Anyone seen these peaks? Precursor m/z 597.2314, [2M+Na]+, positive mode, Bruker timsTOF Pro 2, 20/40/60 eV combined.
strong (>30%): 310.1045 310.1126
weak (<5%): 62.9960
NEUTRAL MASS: 287.1205
FORMULA: C14H17N5S
SMILES: Cc1cc(Sc2nnc(C3CC3)n2C2CC2)nc(C)n1
